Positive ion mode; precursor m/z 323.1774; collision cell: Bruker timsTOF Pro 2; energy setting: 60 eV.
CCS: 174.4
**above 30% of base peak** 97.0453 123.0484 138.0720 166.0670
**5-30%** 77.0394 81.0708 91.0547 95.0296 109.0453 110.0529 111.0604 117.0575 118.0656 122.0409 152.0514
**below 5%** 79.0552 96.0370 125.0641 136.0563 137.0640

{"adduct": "[M+H]+", "formula": "C17H23FN2O3", "smiles": "C1CCCCC1(CC(=O)O)NC(=O)c1ccc(N(C)C)cc1F"}
